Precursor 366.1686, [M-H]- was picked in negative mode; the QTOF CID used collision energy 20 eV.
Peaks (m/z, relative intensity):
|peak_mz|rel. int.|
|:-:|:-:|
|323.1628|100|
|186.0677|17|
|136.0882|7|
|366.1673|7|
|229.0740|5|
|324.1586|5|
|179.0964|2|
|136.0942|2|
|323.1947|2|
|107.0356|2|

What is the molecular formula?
C18H21N7O2
Which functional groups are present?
amide, benzene ring, pyrazole
Top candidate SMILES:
Cc1nnc(C(NC(=O)c2cc(C(N)=O)n(-c3ccccc3)n2)C(C)C)[nH]1
